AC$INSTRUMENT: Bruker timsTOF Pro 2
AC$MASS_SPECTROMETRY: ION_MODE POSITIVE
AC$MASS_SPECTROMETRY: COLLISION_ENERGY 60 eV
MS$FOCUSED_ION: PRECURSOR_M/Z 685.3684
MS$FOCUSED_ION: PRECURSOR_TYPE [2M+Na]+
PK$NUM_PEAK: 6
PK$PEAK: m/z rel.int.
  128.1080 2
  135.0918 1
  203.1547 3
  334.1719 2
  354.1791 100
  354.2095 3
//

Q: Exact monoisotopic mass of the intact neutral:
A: 331.1896
Q: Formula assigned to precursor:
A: C36H50N6NaO6+
Q: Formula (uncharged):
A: C18H25N3O3
Q: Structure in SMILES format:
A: C1CCC(C)(O)CN1CC(=O)N1c2ccccc2NC(=O)C1(C)C
